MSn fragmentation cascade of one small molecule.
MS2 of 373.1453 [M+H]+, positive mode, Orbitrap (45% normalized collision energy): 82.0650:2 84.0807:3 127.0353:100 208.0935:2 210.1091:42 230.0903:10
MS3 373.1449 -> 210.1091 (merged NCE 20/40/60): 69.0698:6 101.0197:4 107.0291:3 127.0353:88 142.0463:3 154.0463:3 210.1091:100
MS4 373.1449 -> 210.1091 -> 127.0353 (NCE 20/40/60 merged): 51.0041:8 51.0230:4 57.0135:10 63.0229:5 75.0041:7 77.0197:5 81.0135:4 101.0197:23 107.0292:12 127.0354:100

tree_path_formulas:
C17H18F5N4+ -(C5H4F3N3)-> C12H14F2N+ -(C5H9N)-> C7H5F2+
FORMULA	C17H17F5N4
CLASS	Benzylpiperidines
SMILES	Fc1ccc(CN2CCC(Nc3ccc(C(F)(F)F)nn3)CC2)cc1F
